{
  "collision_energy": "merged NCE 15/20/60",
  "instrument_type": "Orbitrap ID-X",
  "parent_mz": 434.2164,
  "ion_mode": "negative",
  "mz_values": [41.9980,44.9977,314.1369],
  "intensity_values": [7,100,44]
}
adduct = [M+HCOO]-
candidate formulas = C18H32F5NS (+1.6 ppm), C18H27N7O3 (+1.7 ppm), C15H34ClF2N5S (-2.5 ppm), C23H29F2NO2 (+4.0 ppm); 22 CHNOPSFCl formulas within 5 ppm
formula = C18H27N7O3
diagnostic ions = 41.9980 = cyanate
groups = amide, carbamate, pyrrolidine
smiles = CC(NC(=O)OC(C)(C)C)C(=O)NCc1nnc2ccc(N3CCCC3)nn12
